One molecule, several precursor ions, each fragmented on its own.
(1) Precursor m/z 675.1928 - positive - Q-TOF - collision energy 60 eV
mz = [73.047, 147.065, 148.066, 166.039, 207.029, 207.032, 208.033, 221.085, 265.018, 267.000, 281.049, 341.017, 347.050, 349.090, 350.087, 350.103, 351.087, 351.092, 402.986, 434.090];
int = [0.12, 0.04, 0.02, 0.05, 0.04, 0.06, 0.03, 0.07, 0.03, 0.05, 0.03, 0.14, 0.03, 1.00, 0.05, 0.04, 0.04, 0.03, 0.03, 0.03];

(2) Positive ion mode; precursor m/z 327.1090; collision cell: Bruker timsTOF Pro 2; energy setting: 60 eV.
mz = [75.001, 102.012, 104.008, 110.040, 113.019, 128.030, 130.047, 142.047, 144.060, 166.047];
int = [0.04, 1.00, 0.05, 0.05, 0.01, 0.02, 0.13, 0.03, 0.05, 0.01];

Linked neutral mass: 326.1018 from 675.1928 as [2M+Na]+; 326.1017 from 327.1090 as [M+H]+
{"formula": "C14H16F2N4OS", "fragments": "from the [2M+Na]+ precursor, 349.090 C14H16F2N4NaOS+", "smiles": "CC(C)n1cnnc1SCCC(=O)Nc1cc(F)cc(F)c1"}
